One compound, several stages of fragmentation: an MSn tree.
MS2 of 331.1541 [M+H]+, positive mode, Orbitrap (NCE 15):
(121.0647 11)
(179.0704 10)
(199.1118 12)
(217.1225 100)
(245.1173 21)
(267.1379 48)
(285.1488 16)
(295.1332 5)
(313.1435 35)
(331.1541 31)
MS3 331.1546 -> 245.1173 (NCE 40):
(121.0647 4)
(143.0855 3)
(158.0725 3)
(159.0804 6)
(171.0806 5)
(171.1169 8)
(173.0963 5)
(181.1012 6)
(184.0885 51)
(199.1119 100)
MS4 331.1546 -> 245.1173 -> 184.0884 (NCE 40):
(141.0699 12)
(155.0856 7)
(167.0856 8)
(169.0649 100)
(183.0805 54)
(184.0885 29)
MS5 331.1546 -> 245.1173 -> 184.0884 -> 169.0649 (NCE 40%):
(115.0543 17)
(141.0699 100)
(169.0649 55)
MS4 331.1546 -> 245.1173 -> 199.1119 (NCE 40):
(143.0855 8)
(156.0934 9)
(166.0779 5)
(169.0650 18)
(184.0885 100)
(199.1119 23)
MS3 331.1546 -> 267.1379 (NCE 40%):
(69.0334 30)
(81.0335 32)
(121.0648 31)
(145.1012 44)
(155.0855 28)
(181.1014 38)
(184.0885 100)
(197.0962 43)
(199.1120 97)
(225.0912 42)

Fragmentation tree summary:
C19H23O5+ -(C4H6O2)-> C15H17O3+ -(C2H5O2)-> C13H12O+ -(CH3)-> C12H9O+
C19H23O5+ -(C4H6O2)-> C15H17O3+ -(CH2O2)-> C14H15O+
C19H23O5+ -(CH4O3)-> C18H19O2+
Question: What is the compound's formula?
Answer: C19H22O5
Question: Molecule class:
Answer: Prenol lipids / Terpene lactones
Question: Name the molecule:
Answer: 5'-(furan-3-yl)-4a-hydroxy-4,7-dimethylspiro[5,6,7,8a-tetrahydro-1H-naphthalene-8,3'-oxolane]-2,2'-dione
Question: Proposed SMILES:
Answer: CC1=CC(=O)CC2C1(O)CCC(C)C21CC(c2ccoc2)OC1=O
Question: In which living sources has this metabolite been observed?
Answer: Croton schiedeanus
